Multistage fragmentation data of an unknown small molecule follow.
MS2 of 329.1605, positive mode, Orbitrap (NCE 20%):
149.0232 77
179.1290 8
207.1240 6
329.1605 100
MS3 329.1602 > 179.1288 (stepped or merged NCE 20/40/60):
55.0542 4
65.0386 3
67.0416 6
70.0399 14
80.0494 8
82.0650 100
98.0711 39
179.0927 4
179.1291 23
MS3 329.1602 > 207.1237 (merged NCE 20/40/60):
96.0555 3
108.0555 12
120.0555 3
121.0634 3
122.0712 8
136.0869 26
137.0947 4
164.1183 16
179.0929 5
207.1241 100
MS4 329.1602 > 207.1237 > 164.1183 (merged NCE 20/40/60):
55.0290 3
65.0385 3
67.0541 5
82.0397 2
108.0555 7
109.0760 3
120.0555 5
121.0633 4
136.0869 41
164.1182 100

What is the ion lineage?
C17H21N4O3+ -(C8H6O3)-> C9H15N4+
C17H21N4O3+ -(C7H6O2)-> C10H15N4O+ -(CHNO)-> C9H14N3+
ADDUCT: [M+H]+
FORMULA: C17H20N4O3
SMILES: CCn1cnnc1C1CCN(C(=O)c2ccc3c(c2)OCO3)CC1
